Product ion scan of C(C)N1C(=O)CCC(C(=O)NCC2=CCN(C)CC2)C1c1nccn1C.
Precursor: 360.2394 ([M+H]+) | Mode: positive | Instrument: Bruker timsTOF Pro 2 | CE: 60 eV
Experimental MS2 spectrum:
83.061=23 <C4H7N2+>
95.061=35 <C5H7N2+>
110.097=22 <C7H12N+>
120.069=21 <C7H8N2+>
121.077=99 <C7H9N2+>
126.092=18 <C7H12NO+>
133.077=70 <C8H9N2+>
135.092=100 <C8H11N2+>
152.071=25 <C8H10NO2+>
161.072=33 <C9H9N2O+>
163.087=57 <C9H11N2O+>
189.067=25 <C10H9N2O2+>
Collision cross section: 180.7
